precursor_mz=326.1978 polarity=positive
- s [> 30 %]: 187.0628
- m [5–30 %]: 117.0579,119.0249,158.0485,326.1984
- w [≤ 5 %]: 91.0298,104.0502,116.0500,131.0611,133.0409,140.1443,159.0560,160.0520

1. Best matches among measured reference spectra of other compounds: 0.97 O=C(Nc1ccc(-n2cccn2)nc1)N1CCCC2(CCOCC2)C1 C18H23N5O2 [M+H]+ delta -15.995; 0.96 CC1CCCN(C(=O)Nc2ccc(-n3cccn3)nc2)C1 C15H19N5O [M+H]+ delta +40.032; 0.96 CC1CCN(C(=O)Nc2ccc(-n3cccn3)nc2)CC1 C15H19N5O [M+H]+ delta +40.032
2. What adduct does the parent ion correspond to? [M+H]+
3. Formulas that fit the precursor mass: C18H23N5O (+0.8 ppm), C14H29ClFN3O2 (-8.3 ppm), C15H27N5OS (-9.6 ppm), C10H24FN7O4 (+9.7 ppm); 22 CHNOPSFCl formulas within 10 ppm
4. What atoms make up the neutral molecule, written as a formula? C18H23N5O
5. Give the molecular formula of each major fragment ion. 187.0628 C9H7N4O+, 133.0409 C7H5N2O+, 119.0249 C6H3N2O+, 117.0579 C8H7N+
6. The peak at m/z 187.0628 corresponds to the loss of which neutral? C9H17N
7. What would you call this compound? 1-(propan-2-yl)-N-[6-(1H-pyrazol-1-yl)pyridin-3-yl]-2-azaspiro[3.3]heptane-2-carboxamide
8. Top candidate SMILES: CC(C)C1N(C(=O)Nc2ccc(-n3cccn3)nc2)CC12CCC2
9. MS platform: Bruker timsTOF Pro 2
10. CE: 20/40/60 eV combined
11. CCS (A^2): 185.4
